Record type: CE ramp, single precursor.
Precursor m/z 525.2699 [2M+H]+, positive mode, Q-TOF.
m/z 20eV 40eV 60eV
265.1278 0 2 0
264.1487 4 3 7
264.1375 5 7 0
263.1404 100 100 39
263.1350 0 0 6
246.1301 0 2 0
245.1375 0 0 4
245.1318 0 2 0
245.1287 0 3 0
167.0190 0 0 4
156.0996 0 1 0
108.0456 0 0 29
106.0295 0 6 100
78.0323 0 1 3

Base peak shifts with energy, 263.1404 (C14H19N2O3+) first, then 106.0295 (C6H4NO+) at the top of the ramp.
FRAGMENTS: 263.1404 C14H19N2O3+; 108.0456 C6H6NO+; 106.0295 C6H4NO+
FORMULA: C14H18N2O3
SMILES: O=C(O)CCC1CCCN(C(=O)c2cccnc2)C1
